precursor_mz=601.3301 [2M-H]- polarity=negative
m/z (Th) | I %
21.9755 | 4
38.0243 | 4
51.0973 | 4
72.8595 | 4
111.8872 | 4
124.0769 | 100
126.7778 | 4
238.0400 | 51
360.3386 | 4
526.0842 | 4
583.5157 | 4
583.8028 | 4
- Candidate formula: C18H23NO3
- Fragmentation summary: 124.0769 C7H10NO-
- Key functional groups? carboxylic acid; amide; benzene ring
- Annotation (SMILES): CCC(CNC(=O)C1CC=CCC1)(C(=O)O)c1ccccc1
- Common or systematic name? 2-{[(cyclohex-3-en-1-yl)formamido]methyl}-2-phenylbutanoic acid
- Which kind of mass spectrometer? Bruker timsTOF Pro 2
- Which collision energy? 60 eV
- Collision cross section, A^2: 247.6
